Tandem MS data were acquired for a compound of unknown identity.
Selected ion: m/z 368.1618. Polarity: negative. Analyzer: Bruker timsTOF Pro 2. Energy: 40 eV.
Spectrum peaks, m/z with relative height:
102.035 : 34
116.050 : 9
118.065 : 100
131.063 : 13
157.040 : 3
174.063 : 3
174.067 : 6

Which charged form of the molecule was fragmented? [M+HCOO]-. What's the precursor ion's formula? C20H22N3O4-. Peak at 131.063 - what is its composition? C8H7N2-. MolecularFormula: C19H21N3O2. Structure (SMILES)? CCOC(CNC(=O)NCc1cccc(C#N)c1)c1ccccc1. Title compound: 3-[(3-cyanophenyl)methyl]-1-(2-ethoxy-2-phenylethyl)urea.
